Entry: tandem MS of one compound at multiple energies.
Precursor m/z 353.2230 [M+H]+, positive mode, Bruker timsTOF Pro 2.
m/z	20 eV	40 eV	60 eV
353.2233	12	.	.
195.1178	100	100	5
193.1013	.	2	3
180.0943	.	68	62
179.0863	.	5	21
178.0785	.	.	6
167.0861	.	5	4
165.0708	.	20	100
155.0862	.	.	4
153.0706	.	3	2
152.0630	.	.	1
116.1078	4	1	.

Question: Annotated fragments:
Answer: 195.1178 C15H15+, 180.0943 C14H12+, 179.0863 C14H11+
Question: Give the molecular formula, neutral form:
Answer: C22H28N2O2
Question: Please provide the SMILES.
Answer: Cc1cccc(C(NC(=O)N2CCC(CO)CC2)c2cccc(C)c2)c1
